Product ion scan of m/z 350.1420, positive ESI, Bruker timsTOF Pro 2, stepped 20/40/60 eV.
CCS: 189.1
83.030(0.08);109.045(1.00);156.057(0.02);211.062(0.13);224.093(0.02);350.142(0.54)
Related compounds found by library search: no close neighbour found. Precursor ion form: [M+H]+. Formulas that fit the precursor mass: C19H16FN5O (+2.4 ppm), C11H20F5N5S (-3.5 ppm), C13H23F4NO3S (+3.6 ppm); 63 CHNOPSFCl formulas within 10 ppm. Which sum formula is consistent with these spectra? C19H16FN5O. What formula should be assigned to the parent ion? C19H17FN5O+. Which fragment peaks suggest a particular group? 109.045 = fluorobenzyl. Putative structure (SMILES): CN(Cc1ccccc1F)C(=O)c1ccc(-n2ncc(C#N)c2N)cc1.
